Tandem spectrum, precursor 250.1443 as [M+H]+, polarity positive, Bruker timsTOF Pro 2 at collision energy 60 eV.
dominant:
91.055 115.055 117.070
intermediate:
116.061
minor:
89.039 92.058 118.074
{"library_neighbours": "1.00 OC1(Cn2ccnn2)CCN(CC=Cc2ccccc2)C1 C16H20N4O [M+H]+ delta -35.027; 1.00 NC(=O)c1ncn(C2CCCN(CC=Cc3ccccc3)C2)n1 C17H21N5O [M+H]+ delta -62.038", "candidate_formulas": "C14H19NO3 (+2.1 ppm), C12H21F2NS (+3.0 ppm), C9H20ClN5O (+5.6 ppm), C7H16FN7O2 (+8.3 ppm); 8 CHNOPSFCl formulas within 10 ppm", "formula": "C14H19NO3", "precursor_ion": "C14H20NO3+", "diagnostic_ions": "91.055 = benzyl/tropylium", "smiles": "CC(O)C(O)CNC(=O)C1Cc2ccccc2C1"}
